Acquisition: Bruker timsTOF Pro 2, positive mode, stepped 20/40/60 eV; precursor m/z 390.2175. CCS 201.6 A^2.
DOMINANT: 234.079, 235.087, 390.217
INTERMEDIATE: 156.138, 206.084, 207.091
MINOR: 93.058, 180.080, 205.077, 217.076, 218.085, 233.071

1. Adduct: [M+H]+
2. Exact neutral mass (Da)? 389.2103
3. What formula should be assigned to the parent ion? C24H28N3O2+
4. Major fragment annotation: 235.087 C15H11N2O+; 234.079 C15H10N2O+; 207.091 C14H11N2+; 206.084 C14H10N2+; 156.138 C9H18NO+
5. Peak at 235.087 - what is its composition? C15H11N2O+
6. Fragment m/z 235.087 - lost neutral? C9H17NO
7. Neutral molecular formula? C24H27N3O2
8. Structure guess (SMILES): C1CC2(CCC2)C(CO)CN1C(=O)c1cc2ccccc2n1Cc1ccncc1
9. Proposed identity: (7-{1-[(pyridin-4-yl)methyl]-1H-indole-2-carbonyl}-7-azaspiro[3.5]nonan-5-yl)methanol
